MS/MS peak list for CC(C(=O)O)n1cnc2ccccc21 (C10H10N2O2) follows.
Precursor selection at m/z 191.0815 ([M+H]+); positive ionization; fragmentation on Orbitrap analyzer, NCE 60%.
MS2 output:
- <5%: 45.0333; 131.0600
- 5-30%: 65.0383; 118.0522; 145.0757
- >30%: 92.0491; 119.0600
